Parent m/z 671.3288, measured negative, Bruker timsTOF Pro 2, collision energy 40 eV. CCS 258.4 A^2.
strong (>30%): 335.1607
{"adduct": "[2M-H]-", "formula": "C17H24N2O5", "fragments": "335.1607 C17H23N2O5-"}
